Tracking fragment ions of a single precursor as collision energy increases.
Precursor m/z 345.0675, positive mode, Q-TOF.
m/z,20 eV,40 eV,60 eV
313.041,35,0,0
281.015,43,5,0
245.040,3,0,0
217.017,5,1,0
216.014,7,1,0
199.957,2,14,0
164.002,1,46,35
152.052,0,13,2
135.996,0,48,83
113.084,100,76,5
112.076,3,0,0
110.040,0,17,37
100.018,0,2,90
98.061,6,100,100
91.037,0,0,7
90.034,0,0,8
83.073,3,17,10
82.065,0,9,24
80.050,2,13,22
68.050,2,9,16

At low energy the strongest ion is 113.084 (C6H11NO+), but at high energy 98.061 (C5H8NO+) outgrows it.
Adduct	[M+H]+
Fragments	313.041 C13H14ClN2O3S+; 281.015 C12H10ClN2O2S+; 199.957 C7H3ClNO2S+; 135.996 C7H3ClN+; 113.084 C6H11NO+; 100.018 C7H2N+; 98.061 C5H8NO+; 83.073 C5H9N+
Formula	C14H17ClN2O4S
Smiles	COCC1CC(OC)CN1S(=O)(=O)c1ccc(C#N)c(Cl)c1
